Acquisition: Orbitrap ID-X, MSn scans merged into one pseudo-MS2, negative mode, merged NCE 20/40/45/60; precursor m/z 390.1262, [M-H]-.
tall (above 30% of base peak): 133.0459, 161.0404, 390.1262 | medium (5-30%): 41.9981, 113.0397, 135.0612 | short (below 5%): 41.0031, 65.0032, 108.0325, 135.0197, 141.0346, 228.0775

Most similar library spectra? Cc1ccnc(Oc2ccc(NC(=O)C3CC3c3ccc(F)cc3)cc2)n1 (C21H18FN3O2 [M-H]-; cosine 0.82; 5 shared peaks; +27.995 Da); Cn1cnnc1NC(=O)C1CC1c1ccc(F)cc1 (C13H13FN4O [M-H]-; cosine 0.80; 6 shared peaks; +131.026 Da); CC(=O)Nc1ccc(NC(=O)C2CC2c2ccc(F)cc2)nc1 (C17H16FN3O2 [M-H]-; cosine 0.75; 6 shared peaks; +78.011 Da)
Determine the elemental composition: C22H18FN3O3
What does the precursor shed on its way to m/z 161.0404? C12H11N3O2
Are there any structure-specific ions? 41.9981 = cyanate
In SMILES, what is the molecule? NC(=O)c1cccc(Oc2ccc(NC(=O)C3CC3c3ccc(F)cc3)cn2)c1
